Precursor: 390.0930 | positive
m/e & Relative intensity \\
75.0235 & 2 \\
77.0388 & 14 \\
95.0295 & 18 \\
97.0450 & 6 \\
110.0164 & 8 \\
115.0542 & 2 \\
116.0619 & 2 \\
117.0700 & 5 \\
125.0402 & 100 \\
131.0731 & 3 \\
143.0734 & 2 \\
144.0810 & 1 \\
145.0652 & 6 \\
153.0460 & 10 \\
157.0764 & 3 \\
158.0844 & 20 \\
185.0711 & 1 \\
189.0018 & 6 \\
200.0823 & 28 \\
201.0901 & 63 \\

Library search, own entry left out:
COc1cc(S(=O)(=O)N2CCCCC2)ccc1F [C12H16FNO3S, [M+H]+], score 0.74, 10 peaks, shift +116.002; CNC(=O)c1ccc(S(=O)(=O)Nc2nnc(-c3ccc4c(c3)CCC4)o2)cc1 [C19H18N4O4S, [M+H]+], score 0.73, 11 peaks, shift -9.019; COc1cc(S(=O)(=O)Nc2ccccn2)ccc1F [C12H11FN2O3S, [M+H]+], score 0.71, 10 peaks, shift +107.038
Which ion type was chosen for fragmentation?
[M+H]+
Molecular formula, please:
C18H16FN3O4S
Product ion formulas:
200.0823 C11H10N3O+, 158.0844 C10H10N2+, 125.0402 C7H6FO+
Diagnostic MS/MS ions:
77.0388 = phenyl
Hydrogen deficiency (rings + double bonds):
12
Best-matching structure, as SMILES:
COc1cc(S(=O)(=O)Nc2nnc(-c3ccc4c(c3)CCC4)o2)ccc1F
Instrument:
Bruker timsTOF Pro 2
CE:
40 eV
Collision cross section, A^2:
195.5
